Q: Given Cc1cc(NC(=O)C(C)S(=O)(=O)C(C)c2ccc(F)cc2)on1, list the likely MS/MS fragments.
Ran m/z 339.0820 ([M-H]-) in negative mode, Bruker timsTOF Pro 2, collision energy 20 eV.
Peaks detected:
63.963 = 12 O2S-; 97.041 = 5 C4H5N2O-; 151.093 = 69; 152.060 = 32 C7H8N2O2-; 187.023 = 4; 215.053 = 4; 275.119 = 5; 339.082 = 100 C15H16FN2O4S-
